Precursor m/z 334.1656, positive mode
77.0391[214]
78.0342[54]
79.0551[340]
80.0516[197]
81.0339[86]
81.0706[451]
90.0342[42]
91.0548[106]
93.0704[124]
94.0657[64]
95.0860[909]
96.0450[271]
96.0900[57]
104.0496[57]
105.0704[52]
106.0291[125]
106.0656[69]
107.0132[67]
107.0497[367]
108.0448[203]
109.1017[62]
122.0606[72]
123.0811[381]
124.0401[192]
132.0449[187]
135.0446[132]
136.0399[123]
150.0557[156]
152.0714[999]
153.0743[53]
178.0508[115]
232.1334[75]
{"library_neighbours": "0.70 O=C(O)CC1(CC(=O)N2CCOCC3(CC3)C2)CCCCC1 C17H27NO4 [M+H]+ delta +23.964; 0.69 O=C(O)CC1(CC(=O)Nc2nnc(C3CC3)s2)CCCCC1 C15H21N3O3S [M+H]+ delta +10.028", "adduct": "[M+H]+", "neutral_mass": "333.1576", "formula": "C18H23NO5", "rdbe": "8", "groups": "carboxylic acid, amide, benzene ring", "smiles": "O1CCOc2cccc(NC(=O)CC3(CC(=O)O)CCCCC3)c21", "instrument": "Bruker timsTOF Pro 2", "collision_energy": "60 eV", "ccs": "176.2"}
